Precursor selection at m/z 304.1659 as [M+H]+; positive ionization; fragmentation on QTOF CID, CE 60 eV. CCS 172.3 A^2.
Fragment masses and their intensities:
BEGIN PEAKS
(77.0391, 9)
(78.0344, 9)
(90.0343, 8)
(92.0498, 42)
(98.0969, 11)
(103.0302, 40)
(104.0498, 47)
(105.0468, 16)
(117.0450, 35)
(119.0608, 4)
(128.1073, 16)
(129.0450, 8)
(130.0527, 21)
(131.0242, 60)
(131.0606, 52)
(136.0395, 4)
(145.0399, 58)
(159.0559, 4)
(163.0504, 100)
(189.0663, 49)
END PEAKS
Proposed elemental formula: C16H21N3O3. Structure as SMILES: COC(=O)c1cccn2cc(CN3CCOC(C)(C)C3)nc12.
